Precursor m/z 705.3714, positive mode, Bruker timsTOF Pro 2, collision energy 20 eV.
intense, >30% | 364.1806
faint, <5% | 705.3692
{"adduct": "[2M+Na]+", "formula": "C17H25F2N3O2"}
